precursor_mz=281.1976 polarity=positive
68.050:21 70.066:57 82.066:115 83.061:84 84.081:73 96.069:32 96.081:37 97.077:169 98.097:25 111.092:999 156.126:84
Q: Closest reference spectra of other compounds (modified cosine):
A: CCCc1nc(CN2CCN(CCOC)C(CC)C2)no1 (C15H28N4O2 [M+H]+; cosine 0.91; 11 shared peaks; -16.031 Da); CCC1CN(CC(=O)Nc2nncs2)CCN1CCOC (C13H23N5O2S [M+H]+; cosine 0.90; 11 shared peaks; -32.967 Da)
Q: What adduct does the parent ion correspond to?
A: [M+H]+
Q: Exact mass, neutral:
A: 280.1899
Q: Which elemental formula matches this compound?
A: C14H24N4O2
Q: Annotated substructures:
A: methoxy, tertiary amine, piperazine
Q: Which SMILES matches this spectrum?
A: COCCN1CCN(Cc2nnc(C3CC3)o2)CC1C
Q: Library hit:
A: 4-[(5-cyclopropyl-1,3,4-oxadiazol-2-yl)methyl]-1-(2-methoxyethyl)-2-methylpiperazine
Q: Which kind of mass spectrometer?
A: Bruker timsTOF Pro 2
Q: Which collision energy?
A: 60 eV
Q: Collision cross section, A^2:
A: 167.1
